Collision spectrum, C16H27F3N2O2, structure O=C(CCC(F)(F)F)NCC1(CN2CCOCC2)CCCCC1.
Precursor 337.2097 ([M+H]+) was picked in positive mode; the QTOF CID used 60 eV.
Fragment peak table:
67.054: 100 "C5H7+", 109.101: 69 "C8H13+", 81.070: 48 "C6H9+", 122.041: 43 "C4H6F2NO+", 100.076: 36 "C5H10NO+", 82.028: 29 "C4H4NO+", 88.076: 24 "C4H10NO+", 79.054: 21 "C6H7+"
Collision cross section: 171.0
